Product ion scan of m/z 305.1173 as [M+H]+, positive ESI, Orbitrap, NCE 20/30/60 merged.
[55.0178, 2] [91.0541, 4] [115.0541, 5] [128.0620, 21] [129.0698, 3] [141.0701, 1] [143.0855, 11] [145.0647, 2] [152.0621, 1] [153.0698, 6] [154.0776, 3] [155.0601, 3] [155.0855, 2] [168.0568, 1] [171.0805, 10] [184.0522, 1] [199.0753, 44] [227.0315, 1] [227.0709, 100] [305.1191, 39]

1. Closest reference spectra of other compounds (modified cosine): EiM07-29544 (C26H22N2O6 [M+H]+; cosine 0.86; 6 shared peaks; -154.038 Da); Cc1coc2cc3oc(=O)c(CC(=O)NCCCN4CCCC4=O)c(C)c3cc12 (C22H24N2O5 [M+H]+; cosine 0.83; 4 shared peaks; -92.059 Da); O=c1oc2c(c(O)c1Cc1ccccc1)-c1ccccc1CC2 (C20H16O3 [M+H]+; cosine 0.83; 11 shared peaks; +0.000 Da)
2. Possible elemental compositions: C20H16O3 (+0.3 ppm), C10H14F2N6O3 (+1.6 ppm), C15H16F4O2 (+4.5 ppm); 25 CHNOPSFCl formulas within 5 ppm
3. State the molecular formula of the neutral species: C20H16O3
4. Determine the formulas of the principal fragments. 227.0709 C14H11O3+, 199.0753 C13H11O2+, 171.0805 C12H11O+, 91.0541 C7H7+
5. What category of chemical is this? Coumarins and derivatives
6. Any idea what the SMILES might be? Cc1coc2cc3oc(=O)c(Cc4ccccc4)c(C)c3cc12
